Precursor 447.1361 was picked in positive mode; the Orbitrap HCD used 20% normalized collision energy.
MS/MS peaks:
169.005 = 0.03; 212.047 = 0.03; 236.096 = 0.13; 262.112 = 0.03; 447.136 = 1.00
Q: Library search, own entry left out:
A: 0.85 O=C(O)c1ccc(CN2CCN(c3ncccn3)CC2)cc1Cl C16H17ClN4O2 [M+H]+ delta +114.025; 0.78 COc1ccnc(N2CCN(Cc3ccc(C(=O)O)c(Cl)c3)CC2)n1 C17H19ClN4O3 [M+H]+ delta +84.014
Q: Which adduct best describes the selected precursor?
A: [M+H]+
Q: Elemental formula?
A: C20H23ClN6O2S
Q: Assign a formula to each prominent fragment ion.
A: 236.096 C10H14N5S+
Q: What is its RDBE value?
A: 12
Q: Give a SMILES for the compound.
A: COc1ccc(Cl)cc1C(=O)NCCn1ncc2c(N3CCCC3)nc(SC)nc21
